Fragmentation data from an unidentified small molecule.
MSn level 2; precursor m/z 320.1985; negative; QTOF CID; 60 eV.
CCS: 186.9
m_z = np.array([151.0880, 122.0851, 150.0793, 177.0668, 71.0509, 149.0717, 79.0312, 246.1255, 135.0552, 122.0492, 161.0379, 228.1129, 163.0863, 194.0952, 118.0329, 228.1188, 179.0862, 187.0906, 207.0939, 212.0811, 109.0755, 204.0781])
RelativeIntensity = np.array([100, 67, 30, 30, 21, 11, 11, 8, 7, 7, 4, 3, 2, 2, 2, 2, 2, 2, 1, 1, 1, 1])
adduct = [M-H]-
formula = C17H27N3O3
groups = amide; pyrrolidine; pyrimidine
smiles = Cc1nc(C(C)C)[nH]c(=O)c1C(=O)N1CCC(OCC(C)C)C1
